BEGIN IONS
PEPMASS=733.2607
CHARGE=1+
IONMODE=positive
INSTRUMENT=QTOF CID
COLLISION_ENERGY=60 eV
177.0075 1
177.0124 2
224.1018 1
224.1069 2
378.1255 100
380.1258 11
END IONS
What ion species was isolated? [2M+Na]+
Elemental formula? C19H21N3O2S
Number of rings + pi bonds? 11
Write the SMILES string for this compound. O=C(NCCc1cscn1)N1CCC2(C=Cc3ccccc3O2)CC1
